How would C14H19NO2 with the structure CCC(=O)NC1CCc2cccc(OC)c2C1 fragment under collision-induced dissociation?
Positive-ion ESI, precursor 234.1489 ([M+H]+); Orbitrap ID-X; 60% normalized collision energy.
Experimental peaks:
(55.0541,0.10) C4H7+,
(74.0598,0.10) C3H8NO+,
(91.0540,1.00) C7H7+,
(105.0697,0.27) C8H9+,
(107.0490,0.27) C7H7O+,
(119.0490,0.20) C8H7O+,
(121.0647,0.50) C8H9O+,
(128.0620,0.13) C10H8+,
(129.0698,0.18) C10H9+,
(130.0777,0.11) C10H10+,
(131.0491,0.26) C9H7O+,
(131.0856,0.11) C10H11+,
(133.0647,0.07) C9H9O+,
(145.0648,0.10) C10H9O+,
(146.0727,0.82) C10H10O+,
(161.0963,0.79) C11H13O+
